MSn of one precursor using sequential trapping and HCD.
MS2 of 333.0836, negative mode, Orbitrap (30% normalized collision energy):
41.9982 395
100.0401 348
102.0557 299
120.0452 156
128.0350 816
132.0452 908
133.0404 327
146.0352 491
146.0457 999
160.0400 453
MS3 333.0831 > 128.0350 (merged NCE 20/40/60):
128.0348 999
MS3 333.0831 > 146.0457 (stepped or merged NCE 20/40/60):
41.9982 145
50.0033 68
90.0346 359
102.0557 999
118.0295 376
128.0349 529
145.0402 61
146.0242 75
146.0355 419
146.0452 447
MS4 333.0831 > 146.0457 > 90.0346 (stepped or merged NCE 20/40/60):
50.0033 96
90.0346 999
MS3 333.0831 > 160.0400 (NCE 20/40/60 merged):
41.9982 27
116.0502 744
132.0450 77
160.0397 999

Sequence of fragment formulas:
C14H13N4O6- -(C9H7N3O3)-> C5H6NO3-
C14H13N4O6- -(C9H5N3O2)-> C5H8NO4-
ADDUCT	[M-H]-
FORMULA	C14H14N4O6
SMILES	O=C(O)CCC(NC(=O)Cn1nnc2ccccc2c1=O)C(=O)O
